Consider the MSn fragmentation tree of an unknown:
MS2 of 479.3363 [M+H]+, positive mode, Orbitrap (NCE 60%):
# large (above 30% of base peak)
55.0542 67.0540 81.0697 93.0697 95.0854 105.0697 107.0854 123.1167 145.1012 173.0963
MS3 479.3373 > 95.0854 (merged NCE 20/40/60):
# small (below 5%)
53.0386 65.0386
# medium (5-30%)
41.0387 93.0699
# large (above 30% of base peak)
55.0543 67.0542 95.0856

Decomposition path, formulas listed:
C28H47O6+ -(C21H36O6)-> C7H11+
{"formula": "C28H46O6", "class": "Bile acids, alcohols and derivatives", "smiles": "CC(C)C(C)CC(O)C(C)(O)C1CCC2(O)C3=CC(=O)C4CC(O)C(O)CC4(C)C3CCC12C"}
